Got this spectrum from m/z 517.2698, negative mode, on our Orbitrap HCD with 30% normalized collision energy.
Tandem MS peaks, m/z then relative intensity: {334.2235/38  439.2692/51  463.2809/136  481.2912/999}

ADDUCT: [M+Cl]-
FORMULA: C26H38N6O3
NEUTRAL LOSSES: ClH (hydrogen chloride) to 481.2912
RDBE: 11
SMILES: NC(=O)C(Cc1ccccc1)NC(=O)C(CCCN=C(N)N)NC(=O)C12CC3CC(CC(C3)C1)C2
